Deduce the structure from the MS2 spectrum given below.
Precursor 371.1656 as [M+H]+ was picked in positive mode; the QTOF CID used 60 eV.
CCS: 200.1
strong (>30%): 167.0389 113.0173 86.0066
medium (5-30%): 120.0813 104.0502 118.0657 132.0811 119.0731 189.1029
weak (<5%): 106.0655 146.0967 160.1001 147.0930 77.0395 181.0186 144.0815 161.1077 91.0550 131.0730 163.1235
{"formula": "C18H22N6OS", "smiles": "Cc1cn2nc(NCCC(=O)N3CCN(c4ccccc4)CC3)sc2n1"}
